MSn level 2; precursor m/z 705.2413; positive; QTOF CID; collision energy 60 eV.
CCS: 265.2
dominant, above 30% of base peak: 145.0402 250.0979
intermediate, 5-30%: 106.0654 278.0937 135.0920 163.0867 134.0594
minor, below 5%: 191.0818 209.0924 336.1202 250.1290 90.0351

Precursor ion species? [2M+H]+
Identify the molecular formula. C18H16N4O4
Predicted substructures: carboxylic acid; amide; benzene ring; pyrazole
Write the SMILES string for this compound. O=C(O)CNC(=O)Cc1ccc(NC(=O)c2n[nH]c3ccccc23)cc1
What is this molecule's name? 2-{2-[4-(1H-indazole-3-amido)phenyl]acetamido}acetic acid
